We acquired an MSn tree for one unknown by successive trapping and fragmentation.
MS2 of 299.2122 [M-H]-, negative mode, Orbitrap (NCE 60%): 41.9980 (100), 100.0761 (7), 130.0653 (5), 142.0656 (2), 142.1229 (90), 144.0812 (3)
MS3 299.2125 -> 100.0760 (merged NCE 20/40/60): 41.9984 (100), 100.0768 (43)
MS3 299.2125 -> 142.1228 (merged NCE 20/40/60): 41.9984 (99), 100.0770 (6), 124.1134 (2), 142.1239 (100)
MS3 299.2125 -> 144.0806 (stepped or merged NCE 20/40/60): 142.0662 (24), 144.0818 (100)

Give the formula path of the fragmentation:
C19H27N2O- -(C14H17N)-> C5H10NO-
C19H27N2O- -(C11H11N)-> C8H16NO-
formula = C19H28N2O
smiles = CCCC(CCC)C(=O)NCCc1c[nH]c2ccc(C)cc12
